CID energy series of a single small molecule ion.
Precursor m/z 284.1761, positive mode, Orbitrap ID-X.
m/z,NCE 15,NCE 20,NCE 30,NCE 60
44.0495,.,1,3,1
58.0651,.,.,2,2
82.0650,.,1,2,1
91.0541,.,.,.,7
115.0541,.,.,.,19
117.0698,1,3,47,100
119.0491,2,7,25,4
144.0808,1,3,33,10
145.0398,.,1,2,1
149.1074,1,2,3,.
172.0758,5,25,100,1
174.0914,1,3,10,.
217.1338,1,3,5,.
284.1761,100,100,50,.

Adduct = [M+H]+
Formula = C17H21N3O
Smiles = Cc1ccc(-c2nc(CN3CC4CNCC4C3)co2)cc1
